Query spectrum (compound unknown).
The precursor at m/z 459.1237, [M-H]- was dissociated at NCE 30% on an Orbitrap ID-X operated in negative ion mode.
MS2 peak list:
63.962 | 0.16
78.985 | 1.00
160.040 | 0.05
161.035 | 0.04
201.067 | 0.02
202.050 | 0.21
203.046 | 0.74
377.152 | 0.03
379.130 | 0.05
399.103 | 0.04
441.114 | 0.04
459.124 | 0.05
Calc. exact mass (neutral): 460.1304. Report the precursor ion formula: C22H23N2O7S-. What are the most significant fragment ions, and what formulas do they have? 379.130 C21H19N2O5-; 203.046 C10H7N2O3-; 202.050 C11H8NO3-; 160.040 C9H6NO2-; 63.962 O2S-. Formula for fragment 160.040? C9H6NO2-. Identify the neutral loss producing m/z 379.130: CH4O2S. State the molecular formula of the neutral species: C22H24N2O7S. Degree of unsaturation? 12. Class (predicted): Isoindoles and derivatives / Isoindolines. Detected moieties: amide; imide; sulfone; methoxy; benzene ring. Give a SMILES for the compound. CCOc1cc(C(CS(C)(=O)=O)N2C(=O)c3cccc(NC(C)=O)c3C2=O)ccc1OC. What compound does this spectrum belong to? Apremilast.
